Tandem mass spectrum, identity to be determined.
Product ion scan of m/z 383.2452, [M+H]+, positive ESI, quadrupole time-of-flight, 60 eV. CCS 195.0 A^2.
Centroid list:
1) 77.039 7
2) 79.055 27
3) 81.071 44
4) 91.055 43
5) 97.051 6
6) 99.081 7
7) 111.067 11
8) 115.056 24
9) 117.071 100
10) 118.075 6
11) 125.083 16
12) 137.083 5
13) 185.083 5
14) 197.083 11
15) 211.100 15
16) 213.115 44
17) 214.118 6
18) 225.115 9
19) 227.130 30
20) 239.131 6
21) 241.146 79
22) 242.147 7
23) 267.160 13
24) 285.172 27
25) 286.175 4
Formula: C22H30N4O2
Smiles: CC1CN(c2nnc(C3CCc4ccccc43)n2CC2CCCCO2)CCO1
Name: 4-[5-(2,3-dihydro-1H-inden-1-yl)-4-[(oxan-2-yl)methyl]-4H-1,2,4-triazol-3-yl]-2-methylmorpholine
